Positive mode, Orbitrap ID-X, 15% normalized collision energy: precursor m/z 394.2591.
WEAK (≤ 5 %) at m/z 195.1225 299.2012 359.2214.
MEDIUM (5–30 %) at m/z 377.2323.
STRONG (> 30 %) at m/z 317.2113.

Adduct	[M+NH4]+
Candidate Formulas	C22H32O5 (+0.8 ppm), C23H33FOS (+4.4 ppm), C20H37FOS2 (-4.5 ppm); 20 CHNOPSFCl formulas within 5 ppm
Formula	C22H32O5
Fragments	377.2323 C22H33O5+, 317.2113 C20H29O3+
Class	Lipids and lipid-like molecules > Prenol lipids > Diterpenoids
Np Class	Terpenoids / Diterpenoids
Smiles	CC(=O)OCC(=CC(=O)O)CCC1C(C=O)=CCC2C(C)(C)CCCC12C
